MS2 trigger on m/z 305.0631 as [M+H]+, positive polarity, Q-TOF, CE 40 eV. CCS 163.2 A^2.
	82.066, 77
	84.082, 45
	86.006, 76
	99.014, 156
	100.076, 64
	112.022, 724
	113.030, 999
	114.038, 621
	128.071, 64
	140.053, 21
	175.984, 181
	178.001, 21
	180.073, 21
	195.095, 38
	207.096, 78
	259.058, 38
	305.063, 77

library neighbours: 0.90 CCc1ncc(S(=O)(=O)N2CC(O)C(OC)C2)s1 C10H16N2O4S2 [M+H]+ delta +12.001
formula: C11H16N2O4S2
fragments: 114.038 C5H8NS+; 113.030 C5H7NS+; 112.022 C5H6NS+
smiles: CCc1ncc(S(=O)(=O)N2CC(C)C(C(=O)O)C2)s1
